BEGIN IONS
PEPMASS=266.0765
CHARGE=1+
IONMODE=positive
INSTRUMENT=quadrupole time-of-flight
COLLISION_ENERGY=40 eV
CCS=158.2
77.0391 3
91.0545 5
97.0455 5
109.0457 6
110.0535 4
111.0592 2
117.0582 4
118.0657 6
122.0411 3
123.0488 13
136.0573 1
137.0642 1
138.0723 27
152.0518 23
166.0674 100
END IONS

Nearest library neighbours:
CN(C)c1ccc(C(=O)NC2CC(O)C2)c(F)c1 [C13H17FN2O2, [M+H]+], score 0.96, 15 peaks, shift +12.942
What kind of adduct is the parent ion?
[M+H]+
Give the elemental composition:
C12H12FN3OS
Which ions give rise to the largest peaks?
138.0723 C8H9FN+; 123.0488 C7H6FN+; 109.0457 C7H6F+
Index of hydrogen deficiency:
8
Suggested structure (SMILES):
CN(C)c1ccc(C(=O)Nc2nccs2)cc1F
